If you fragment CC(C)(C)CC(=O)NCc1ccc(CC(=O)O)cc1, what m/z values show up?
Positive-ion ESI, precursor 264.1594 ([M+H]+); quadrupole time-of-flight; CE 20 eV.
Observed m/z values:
- 149.0605: 100
- 264.1600: 34
- 218.1546: 17
- 107.0501: 9
- 116.1080: 8
- 99.0816: 7
- 105.0708: 3
